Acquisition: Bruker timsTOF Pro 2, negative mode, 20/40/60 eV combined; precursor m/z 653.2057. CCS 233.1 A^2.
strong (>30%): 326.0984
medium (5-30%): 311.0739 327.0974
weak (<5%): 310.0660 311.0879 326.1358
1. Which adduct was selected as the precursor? [2M-H]-
2. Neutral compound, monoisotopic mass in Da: 327.1053
3. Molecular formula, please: C14H18FN3O3S
